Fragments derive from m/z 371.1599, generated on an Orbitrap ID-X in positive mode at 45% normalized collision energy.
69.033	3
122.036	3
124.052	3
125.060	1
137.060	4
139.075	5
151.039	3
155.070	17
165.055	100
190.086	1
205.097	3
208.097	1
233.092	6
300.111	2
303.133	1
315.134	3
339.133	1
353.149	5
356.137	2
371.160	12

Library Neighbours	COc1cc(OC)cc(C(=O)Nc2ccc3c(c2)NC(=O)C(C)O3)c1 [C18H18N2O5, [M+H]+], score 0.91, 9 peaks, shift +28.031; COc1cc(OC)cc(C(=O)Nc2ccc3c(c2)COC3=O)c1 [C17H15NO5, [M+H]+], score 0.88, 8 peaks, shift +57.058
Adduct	[M+H]+
Neutral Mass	370.1529
Formula	C20H22N2O5
Neutral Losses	H2O (water) to 353.149
Smiles	c1cc(NC(=O)c2cc(OC)cc(OC)c2)cc(OC)c1N1CCCC1=O
